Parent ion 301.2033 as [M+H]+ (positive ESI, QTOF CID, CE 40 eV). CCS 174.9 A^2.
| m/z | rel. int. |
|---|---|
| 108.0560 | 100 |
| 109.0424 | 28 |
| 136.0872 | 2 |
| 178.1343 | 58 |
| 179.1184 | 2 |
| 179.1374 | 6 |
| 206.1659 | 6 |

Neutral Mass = 300.1950
Precursor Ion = C17H25N4O+
Fragments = 206.1659 C12H20N3+; 178.1343 C10H16N3+
Formula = C17H24N4O
Rdbe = 8
Groups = amide, pyridine, pyrazole
Smiles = CCC(CC)n1nc(C(=O)N(CC)c2ccncc2)cc1C
Name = N-ethyl-5-methyl-1-(pentan-3-yl)-N-(pyridin-4-yl)-1H-pyrazole-3-carboxamide
